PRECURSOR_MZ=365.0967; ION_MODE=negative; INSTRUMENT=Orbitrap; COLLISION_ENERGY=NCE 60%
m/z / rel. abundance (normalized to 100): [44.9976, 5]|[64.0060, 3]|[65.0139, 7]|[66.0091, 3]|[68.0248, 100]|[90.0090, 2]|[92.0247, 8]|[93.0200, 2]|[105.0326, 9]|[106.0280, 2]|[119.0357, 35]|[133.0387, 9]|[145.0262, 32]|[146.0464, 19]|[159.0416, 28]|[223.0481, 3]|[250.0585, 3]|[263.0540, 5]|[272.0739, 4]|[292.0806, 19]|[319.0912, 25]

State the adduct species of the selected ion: [M+HCOO]-. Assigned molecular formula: C14H11F3N6. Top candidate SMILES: FC(F)(F)c1cccc(CNc2cc(-n3cncn3)ncn2)c1.
